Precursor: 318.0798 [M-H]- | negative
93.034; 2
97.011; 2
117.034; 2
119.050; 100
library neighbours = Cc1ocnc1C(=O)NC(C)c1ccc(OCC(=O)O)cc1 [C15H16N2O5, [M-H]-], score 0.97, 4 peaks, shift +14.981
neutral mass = 319.0878
candidate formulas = C11H24Cl2NO3P (0.0 ppm), C16H17NO4S (-2.4 ppm), C14H11F2N5O2 (-3.1 ppm), C8H19ClFN5O3S (-3.3 ppm); 56 CHNOPSFCl formulas within 10 ppm
formula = C16H17NO4S
fragments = 119.050 C8H7O-
name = 2-(4-{1-[2-(thiophen-3-yl)acetamido]ethyl}phenoxy)acetic acid
smiles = CC(NC(=O)Cc1ccsc1)c1ccc(OCC(=O)O)cc1
instrument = Bruker timsTOF Pro 2
collision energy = 60 eV
ccs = 195.2
